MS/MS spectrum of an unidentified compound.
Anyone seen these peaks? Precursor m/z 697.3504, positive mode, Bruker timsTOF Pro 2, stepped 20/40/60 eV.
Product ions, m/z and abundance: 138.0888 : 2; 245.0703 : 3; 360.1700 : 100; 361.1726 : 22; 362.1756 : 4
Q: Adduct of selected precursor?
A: [2M+Na]+
Q: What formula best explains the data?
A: C17H24FN3O3
Q: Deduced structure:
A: c1cc(CC(=O)NCCNC(=O)N(C)CC2CCCO2)ccc1F
